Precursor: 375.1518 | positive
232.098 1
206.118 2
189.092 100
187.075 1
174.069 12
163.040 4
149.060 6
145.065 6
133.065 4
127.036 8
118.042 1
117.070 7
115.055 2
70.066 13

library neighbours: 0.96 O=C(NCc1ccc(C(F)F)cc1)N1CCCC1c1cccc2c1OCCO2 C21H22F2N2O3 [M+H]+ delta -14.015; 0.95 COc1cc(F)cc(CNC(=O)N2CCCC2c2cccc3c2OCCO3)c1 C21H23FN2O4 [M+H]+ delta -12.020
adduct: [M+H]+
neutral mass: 374.1442
formula: C20H20F2N2O3
fragments: 127.036 C7H5F2+, 117.070 C9H9+, 70.066 C4H8N+
smiles: O=C(NCc1cc(F)ccc1F)N1CCCC1c1cccc2c1OCCO2
instrument: Bruker timsTOF Pro 2
collision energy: 40 eV
ccs: 183.6
